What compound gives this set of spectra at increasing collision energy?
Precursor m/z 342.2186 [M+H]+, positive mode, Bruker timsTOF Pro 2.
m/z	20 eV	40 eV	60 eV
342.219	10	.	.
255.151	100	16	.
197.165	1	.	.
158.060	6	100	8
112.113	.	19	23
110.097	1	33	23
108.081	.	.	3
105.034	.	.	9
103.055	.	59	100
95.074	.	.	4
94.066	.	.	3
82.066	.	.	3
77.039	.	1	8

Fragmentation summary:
255.151 C16H19N2O+, 158.060 C10H8NO+, 112.113 C7H14N+, 110.097 C7H12N+
What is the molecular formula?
C20H27N3O2
Record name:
4-({1-[(5-phenyl-1,3-oxazol-2-yl)methyl]piperidin-4-yl}methyl)morpholine
Suggested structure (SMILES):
c1ccc(-c2cnc(CN3CCC(CN4CCOCC4)CC3)o2)cc1
